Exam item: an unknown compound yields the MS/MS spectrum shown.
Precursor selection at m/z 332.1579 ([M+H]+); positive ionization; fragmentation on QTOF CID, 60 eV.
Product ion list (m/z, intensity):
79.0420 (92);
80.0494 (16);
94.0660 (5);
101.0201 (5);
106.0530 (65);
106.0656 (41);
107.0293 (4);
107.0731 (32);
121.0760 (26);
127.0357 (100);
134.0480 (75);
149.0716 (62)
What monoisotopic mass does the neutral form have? 331.1496
Elemental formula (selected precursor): C18H20F2N3O+
Which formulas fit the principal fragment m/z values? 149.0716 C8H9N2O+, 134.0480 C7H6N2O+, 127.0357 C7H5F2+, 106.0530 C6H6N2+, 79.0420 C5H5N+
Q: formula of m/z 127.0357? C7H5F2+
From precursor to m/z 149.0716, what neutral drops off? C10H11F2N
Empirical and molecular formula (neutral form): C18H19F2N3O
Index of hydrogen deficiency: 10
Anyone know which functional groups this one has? urea, benzene ring, pyridine, aryl fluoride
Connectivity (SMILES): CC(NC(=O)N(Cc1ccc(F)cc1F)C1CC1)c1ccncc1
Name: 3-cyclopropyl-3-[(2,4-difluorophenyl)methyl]-1-[1-(pyridin-4-yl)ethyl]urea
